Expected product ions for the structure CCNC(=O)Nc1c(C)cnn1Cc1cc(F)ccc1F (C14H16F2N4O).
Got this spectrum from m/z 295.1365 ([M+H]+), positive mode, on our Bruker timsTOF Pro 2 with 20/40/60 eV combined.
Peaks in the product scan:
96.056 (3) C4H6N3+; 97.064 (3); 101.020 (7); 107.030 (5) C7H4F+; 127.036 (100) C7H5F2+; 172.094 (3); 224.100 (25) C11H12F2N3+; 250.079 (15) C12H10F2N3O+; 295.137 (11) C14H17F2N4O+
CCS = 166.5
